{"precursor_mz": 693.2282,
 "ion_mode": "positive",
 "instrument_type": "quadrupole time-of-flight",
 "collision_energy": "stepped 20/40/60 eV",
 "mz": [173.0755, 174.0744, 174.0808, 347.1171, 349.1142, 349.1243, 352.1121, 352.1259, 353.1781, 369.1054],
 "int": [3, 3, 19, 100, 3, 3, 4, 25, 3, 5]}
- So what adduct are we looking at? [2M+H]+
- Assigned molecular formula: C16H18N4O3S
- Annotation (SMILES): Cc1cc2cc(NS(=O)(=O)c3cn(C(C)C)cn3)ccc2[nH]c1=O
